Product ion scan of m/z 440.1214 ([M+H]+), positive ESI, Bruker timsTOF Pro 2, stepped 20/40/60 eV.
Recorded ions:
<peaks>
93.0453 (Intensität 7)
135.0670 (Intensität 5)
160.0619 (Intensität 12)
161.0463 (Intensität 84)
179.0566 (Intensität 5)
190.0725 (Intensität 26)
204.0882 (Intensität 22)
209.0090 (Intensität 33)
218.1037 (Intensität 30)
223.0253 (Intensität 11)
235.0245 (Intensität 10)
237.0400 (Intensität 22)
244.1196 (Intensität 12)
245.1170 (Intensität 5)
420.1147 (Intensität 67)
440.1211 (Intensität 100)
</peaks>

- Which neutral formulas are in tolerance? C14H18F4N7O3P (-0.8 ppm), C18H17ClF3N7O (+1.4 ppm), C11H27FN5O6PS2 (+3.8 ppm), C23H22ClN3O2S (+4.5 ppm), C22H18FN3O6 (-8.7 ppm); 253 CHNOPSFCl formulas within 10 ppm
- Based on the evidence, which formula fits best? C18H17ClF3N7O
- What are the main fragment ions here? 420.1147 C18H17ClF2N7O+; 237.0400 C9H9ClF3N2+; 218.1037 C10H12N5O+; 209.0090 C7H5ClF3N2+; 204.0882 C9H10N5O+; 190.0725 C8H8N5O+; 161.0463 C7H5N4O+; 160.0619 C7H6N5+
- Resolved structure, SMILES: Cc1ccnc2nc(C(=O)N3CCCN(c4ncc(C(F)(F)F)cc4Cl)CC3)nn12
